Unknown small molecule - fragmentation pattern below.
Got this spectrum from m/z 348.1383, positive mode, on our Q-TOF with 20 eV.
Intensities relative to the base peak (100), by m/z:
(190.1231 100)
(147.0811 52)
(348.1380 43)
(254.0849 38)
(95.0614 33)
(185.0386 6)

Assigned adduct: [M+H]+. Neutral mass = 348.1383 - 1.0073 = 347.1310 Da.
Mass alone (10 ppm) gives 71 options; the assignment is C17H21N3O3S, error +1.9 ppm, RDBE 9.
Subformula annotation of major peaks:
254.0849 C12H16NO3S+, loss of C5H6N2
190.1231 C12H16NO+, loss of C5H6N2O2S
147.0811 C10H11O+, loss of C7H11N3O2S
95.0614 C5H7N2+, loss of C12H15NO3S
So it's CC(C)c1ccc(C(=O)NCCS(=O)(=O)Nc2ccccn2)cc1, which fits C17H21N3O3S.
